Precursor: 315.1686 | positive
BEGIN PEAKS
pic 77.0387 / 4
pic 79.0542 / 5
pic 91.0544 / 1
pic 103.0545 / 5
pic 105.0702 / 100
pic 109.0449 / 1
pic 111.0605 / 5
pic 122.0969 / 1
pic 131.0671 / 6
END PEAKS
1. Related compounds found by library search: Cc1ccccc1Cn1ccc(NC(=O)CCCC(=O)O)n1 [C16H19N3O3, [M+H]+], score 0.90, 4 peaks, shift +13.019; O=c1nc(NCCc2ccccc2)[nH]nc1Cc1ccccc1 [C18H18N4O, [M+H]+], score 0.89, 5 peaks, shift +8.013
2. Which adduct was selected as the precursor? [M+H]+
3. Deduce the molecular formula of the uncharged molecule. C16H21F3N2O
4. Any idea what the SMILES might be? O=C(NCCc1ccccc1)NC1CCCC(C(F)(F)F)C1
5. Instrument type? Bruker timsTOF Pro 2
6. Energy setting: 40 eV
7. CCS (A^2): 169.0
